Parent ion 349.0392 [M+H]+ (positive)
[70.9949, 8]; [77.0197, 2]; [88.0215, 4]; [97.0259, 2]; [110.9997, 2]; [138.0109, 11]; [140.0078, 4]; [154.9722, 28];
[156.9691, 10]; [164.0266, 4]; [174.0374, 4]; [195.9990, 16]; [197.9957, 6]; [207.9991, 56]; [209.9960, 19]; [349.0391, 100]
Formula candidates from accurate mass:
C9H10ClFN8O2S (-0.2 ppm), C14H12ClF3N2OS (+2.4 ppm), C11H16ClF2O6P (-6.3 ppm), C10H8F3N6O3P (-8.1 ppm); 137 CHNOPSFCl formulas within 10 ppm
Q: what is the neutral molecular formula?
C14H12ClF3N2OS
Name:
N-{[2-(4-chlorophenyl)-1,3-thiazol-5-yl]methyl}-4,4,4-trifluorobutanamide
Connectivity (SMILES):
O=C(CCC(F)(F)F)NCc1cnc(-c2ccc(Cl)cc2)s1
Instrument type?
Bruker timsTOF Pro 2
CE:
20/40/60 eV combined
Collision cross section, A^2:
175.6
